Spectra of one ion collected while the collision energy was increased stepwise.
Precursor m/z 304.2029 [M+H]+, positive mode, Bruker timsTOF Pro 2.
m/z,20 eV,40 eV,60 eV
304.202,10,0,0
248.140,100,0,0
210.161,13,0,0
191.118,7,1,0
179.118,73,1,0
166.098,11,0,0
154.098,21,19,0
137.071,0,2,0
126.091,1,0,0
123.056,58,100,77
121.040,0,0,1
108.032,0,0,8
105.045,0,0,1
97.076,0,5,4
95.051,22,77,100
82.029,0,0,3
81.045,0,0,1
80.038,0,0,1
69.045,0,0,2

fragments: 248.140 C13H18N3O2+; 210.161 C11H20N3O+; 179.118 C10H15N2O+; 166.098 C8H12N3O+; 154.098 C7H12N3O+; 123.056 C6H7N2O+
formula: C17H25N3O2
smiles: CCc1c(C(=O)N(C)Cc2ccoc2C)cnn1C(C)(C)C
